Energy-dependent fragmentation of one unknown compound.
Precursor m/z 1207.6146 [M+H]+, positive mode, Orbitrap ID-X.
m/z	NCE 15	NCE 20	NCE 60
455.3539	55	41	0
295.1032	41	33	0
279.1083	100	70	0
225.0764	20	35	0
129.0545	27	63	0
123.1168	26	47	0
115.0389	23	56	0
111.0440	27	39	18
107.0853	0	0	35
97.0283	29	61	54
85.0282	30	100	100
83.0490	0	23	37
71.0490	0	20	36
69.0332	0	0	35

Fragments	455.3539 C30H47O3+, 129.0545 C6H9O3+, 115.0389 C5H7O3+, 111.0440 C6H7O2+, 107.0853 C8H11+, 97.0283 C5H5O2+, 85.0282 C4H5O2+, 83.0490 C5H7O+
Formula	C58H94O26
Class	Prenol lipids / Triterpenoids
Smiles	CC(C)=CC1CC(C)(O)C2C3CCC4C5(C)CCC(OC6OCC(O)C(OC7OC(COC8OC(CO)C(O)C(O)C8O)C(O)C(O)C7OC7OCC(O)C(O)C7O)C6OC6OC(C)C(O)C(O)C6O)C(C)(C)C5CCC4(C)C34COC2(C4)O1
Name	Jujuboside A
